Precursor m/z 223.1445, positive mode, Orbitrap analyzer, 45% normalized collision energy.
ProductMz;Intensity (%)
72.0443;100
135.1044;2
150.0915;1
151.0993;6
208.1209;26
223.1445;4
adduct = [M]+
formula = C12H19N2O2+
precursor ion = C12H19N2O2+
neutral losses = CH3 (a methyl radical) to 208.1209
class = Benzenoids > Benzene and substituted derivatives > Phenoxy compounds
smiles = CN(C)C(=O)Oc1cccc([N+](C)(C)C)c1
name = Neostigmine
